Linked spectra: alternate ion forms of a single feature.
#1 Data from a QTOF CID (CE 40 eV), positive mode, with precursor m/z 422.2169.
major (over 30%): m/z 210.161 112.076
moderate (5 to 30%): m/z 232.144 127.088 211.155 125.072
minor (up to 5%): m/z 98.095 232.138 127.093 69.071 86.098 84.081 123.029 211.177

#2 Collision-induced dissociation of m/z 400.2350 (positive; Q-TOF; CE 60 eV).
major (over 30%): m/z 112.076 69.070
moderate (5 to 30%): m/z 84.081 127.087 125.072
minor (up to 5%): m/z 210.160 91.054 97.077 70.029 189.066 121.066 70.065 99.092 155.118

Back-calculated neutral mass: 399.2277 from 422.2169 as [M+Na]+; 399.2277 from 400.2350 as [M+H]+.
Formula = C21H29N5O3
Fragments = from the [M+H]+ precursor, 127.087 C6H11N2O+, 125.072 C6H9N2O+, 112.076 C6H10NO+, 84.081 C5H10N+, 69.070 C5H9+
Smiles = COc1cc(-c2noc(CN3CCN(C(=O)N4CCCCC4)CC3)n2)ccc1C
